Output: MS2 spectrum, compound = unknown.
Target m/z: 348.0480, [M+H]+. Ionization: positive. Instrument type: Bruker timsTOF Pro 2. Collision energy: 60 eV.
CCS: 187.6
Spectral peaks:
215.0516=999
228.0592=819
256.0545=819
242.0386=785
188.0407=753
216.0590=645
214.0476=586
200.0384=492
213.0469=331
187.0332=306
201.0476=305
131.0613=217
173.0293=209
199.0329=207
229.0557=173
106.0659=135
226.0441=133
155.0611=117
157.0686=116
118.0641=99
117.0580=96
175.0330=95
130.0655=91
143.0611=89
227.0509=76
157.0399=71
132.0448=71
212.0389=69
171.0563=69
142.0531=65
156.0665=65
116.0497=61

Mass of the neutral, [M+H]+ basis: 348.0480 - 1.0073 = 347.0407 Da
The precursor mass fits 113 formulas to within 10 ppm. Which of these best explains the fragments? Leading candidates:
C8H10F4N5O4P +0.2 ppm, 100%
C10H8F3N7O2S -1.5 ppm, 100%
C15H13N3O3S2 +2.6 ppm, 100%
C12H9ClF3N5O2 +3.0 ppm, 100%
C11H9F3N5O3P +3.5 ppm, 100%
Equal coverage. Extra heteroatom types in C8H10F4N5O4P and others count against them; C15H13N3O3S2 stands (+2.6 ppm, RDBE 11).
Here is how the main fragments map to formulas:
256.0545 C13H10N3OS+, loss of C2H4O2S
242.0386 C12H8N3OS+, loss of C3H6O2S
228.0592 C12H10N3S+, loss of C3H4O3S
216.0590 C11H10N3S+, loss of C4H4O3S
201.0476 C11H9N2S+, loss of C4H5NO3S
Bond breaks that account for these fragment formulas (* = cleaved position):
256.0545 *CC(=O)Nc1ccc(-c2cn3ccsc3n2)cc1
242.0386 *C(=O)Nc1ccc(-c2cn3ccsc3n2)cc1
216.0590 *Nc1ccc(-c2cn3ccsc3n2)cc1
201.0476 *c1ccc(-c2cn3ccsc3n2)cc1
Output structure O=C(O)CSCC(=O)Nc1ccc(-c2cn3ccsc3n2)cc1, formula C15H13N3O3S2.
